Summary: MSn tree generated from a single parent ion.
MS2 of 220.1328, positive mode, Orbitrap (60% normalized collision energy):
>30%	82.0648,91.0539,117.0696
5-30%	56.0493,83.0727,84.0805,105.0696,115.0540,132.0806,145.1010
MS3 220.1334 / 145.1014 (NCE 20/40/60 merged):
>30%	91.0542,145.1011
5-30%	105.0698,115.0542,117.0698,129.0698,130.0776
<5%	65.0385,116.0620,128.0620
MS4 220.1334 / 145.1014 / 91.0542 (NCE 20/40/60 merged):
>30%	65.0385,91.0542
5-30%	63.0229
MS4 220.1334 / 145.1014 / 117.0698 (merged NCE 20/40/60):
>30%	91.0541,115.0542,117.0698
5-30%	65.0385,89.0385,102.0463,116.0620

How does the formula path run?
C13H18NO2+, minus C2H5NO2 gives C11H13+, minus C4H6 gives C7H7+
C13H18NO2+, minus C2H5NO2 gives C11H13+, minus C2H4 gives C9H9+
- How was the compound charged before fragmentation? [M+H]+
- So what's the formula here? C13H17NO2
- Structure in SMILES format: O=C(O)C(c1ccccc1)C1CCNCC1
- Assigned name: a-Phenyl-4-piperidineacetic acid
